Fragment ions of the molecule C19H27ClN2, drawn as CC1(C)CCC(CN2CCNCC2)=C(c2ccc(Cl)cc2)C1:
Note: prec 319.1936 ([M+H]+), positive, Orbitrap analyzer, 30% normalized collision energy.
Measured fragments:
69.0698, 616 / 71.0854, 60 / 83.0854, 61 / 87.0916, 190 / 151.0309, 52 / 163.0309, 396 / 165.0468, 27 / 177.0467, 999 / 180.9844, 34 / 191.0623, 74 / 233.1093, 832 / 319.1939, 44
